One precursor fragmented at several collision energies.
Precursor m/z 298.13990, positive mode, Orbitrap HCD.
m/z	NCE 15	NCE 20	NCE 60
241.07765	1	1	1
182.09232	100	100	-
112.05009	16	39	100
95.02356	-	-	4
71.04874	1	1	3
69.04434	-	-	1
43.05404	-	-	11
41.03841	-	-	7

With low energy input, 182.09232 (C8H12N3O2+) is the prominent product ion; with high energy input, 112.05009 (C4H6N3O+) is.
- Determine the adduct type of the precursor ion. [M+H]+
- Label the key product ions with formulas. 182.09232 C8H12N3O2+; 112.05009 C4H6N3O+; 43.05404 C3H7+
- Predicted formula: C13H19N3O5
- Report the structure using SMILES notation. CC(C)C(=O)Nc1ccn(C2CC(O)C(CO)O2)c(=O)n1
